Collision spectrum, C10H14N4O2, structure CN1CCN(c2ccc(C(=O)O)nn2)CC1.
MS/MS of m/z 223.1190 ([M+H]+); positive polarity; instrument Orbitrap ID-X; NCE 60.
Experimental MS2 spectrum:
less abundant [5-30%] | 80.0495 [C5H6N+] 85.0761 [C4H9N2+]
abundant [30-100%] | 42.0339 [C2H4N+] 44.0495 [C2H6N+] 52.0182 [C3H2N+] 56.0495 [C3H6N+] 58.0652 [C3H8N+] 70.0652 [C4H8N+] 79.0291 [C4H3N2+] 79.0543 82.0652 [C5H8N+] 83.0604 [C4H7N2+] 95.0605 96.0445 106.0653 133.0764 [C8H9N2+]
